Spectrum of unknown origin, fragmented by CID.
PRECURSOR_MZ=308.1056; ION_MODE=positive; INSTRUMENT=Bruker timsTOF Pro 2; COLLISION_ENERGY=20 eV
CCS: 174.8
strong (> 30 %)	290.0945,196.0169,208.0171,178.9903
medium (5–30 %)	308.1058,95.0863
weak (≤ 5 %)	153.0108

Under [M+H]+, neutral M equals 308.1056 - 1.0073 = 307.0983 Da.
Accurate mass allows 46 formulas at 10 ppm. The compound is C16H18ClNO3 (+2.6 ppm, 8 rings plus double bonds).
Product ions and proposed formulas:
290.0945 C16H17ClNO2+, loss of water (H2O)
208.0171 C10H7ClNO2+, loss of C6H12O
196.0169 C9H7ClNO2+, loss of C7H12O
178.9903 C9H4ClO2+, loss of C7H15NO
95.0863 C7H11+, loss of C9H8ClNO3
Verdict: c12cc(Cl)ccc1oc(C(=O)NCC1(CO)CCCC1)c2 (formula C16H18ClNO3).
